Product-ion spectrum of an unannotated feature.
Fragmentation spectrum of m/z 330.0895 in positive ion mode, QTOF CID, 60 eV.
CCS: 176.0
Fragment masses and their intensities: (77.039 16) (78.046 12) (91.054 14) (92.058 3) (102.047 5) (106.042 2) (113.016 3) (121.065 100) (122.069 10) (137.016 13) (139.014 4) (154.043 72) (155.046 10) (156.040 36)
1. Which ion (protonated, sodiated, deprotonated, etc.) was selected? [M+H-NH3]+
2. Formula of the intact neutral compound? C18H19ClN2O3
3. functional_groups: amide, methoxy, benzene ring, aryl chloride
4. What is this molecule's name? 2-(3-chlorophenyl)-2-[2-(4-methoxyphenyl)acetamido]propanamide
5. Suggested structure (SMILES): C(=O)(Cc1ccc(OC)cc1)NC(C)(C(N)=O)c1cccc(Cl)c1
